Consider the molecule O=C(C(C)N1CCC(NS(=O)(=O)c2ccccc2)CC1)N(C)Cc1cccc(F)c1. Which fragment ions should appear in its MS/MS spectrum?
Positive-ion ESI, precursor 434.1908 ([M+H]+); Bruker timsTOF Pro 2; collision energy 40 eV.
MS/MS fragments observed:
110.097 13 C7H12N+
125.108 2 C7H13N2+
210.059 3
267.117 100
269.115 6
